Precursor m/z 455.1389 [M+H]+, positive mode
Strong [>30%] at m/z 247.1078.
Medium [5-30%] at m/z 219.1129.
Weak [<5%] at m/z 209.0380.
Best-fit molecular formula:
C22H22N4O5S
Which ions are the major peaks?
247.1078 C13H15N2O3+; 219.1129 C12H15N2O2+
What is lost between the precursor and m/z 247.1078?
C9H8N2O2S
Substructures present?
amide, benzene ring, pyridine, piperidine, thiazole
Structure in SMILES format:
Cn1ccc(C(=O)N2CCCCC2C(=O)Nc2nc3cc4c(cc3s2)OCCO4)cc1=O
Which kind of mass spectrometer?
Orbitrap ID-X
Collision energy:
NCE 15%
